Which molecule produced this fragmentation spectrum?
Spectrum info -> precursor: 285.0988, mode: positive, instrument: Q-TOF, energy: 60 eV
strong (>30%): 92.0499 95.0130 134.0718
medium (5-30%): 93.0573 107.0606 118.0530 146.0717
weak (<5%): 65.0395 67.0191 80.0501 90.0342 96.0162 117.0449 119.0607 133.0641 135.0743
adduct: [M+H]+
formula: C14H12N4O3
smiles: O=C(CNC(=O)c1ccoc1)Nc1nc2ccccc2[nH]1
